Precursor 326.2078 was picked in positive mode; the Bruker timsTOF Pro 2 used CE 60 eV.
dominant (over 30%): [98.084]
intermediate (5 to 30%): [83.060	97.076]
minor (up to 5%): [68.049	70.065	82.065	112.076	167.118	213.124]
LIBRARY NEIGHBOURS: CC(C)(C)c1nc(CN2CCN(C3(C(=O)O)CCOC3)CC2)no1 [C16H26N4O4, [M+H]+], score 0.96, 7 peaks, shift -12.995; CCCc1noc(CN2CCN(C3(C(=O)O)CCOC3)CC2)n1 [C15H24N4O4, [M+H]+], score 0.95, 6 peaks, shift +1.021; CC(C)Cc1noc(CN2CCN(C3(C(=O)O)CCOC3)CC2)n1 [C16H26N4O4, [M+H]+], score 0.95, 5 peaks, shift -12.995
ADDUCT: [M+H]+
FORMULA: C16H27N3O4
FRAGMENTS: 98.084 C5H10N2+, 97.076 C5H9N2+, 83.060 C4H7N2+
SMILES: O=C(CN1CCN(C2(C(=O)O)CCOC2)CC1)N1CCCCC1
